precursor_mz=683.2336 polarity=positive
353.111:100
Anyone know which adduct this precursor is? [2M+Na]+. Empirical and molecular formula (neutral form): C17H18N2O5. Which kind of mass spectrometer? Bruker timsTOF Pro 2. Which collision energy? 20 eV. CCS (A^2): 253.9.
